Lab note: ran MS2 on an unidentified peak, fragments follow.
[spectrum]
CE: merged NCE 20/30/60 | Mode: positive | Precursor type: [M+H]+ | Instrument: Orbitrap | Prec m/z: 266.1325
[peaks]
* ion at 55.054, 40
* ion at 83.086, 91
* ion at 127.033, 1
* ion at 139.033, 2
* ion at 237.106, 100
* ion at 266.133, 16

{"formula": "C13H19N3OS", "smiles": "CC1(C(=O)Nc2nc3c(s2)CNCC3)CCCC1"}
